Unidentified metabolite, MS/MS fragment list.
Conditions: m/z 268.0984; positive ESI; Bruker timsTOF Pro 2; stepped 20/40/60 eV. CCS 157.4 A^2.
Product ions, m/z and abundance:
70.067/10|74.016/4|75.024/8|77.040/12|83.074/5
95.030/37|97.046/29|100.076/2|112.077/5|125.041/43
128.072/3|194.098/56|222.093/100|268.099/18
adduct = [M+H]+
neutral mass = 267.0907
precursor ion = C13H15FNO4+
fragments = 222.093 C12H13FNO2+, 194.098 C11H13FNO+, 125.041 C7H6FO+, 112.077 C6H10NO+, 97.046 C6H6F+, 95.030 C6H4F+, 83.074 C5H9N+, 70.067 C4H8N+
neutral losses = CH2O2 (formic acid (or H2O + CO)) to 222.093
diagnostic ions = 70.067 = pyrrolinium (proline/pyrrolidine immonium)
formula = C13H14FNO4
rdbe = 7
groups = carboxylic acid; amide; benzene ring; pyrrolidine; aryl fluoride
name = (2R)-1-[2-(2-fluorophenoxy)acetyl]pyrrolidine-2-carboxylic acid
smiles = O=C(O)C1CCCN1C(=O)COc1ccccc1F
